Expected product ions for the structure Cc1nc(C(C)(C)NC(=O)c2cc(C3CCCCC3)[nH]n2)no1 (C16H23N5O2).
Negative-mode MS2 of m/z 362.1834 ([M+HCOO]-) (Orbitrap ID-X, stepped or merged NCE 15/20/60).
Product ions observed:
high [30-100%]:
83.024 316.178
mid [5-30%]:
41.014 44.998
low [0-5%]:
122.072 149.108 256.156
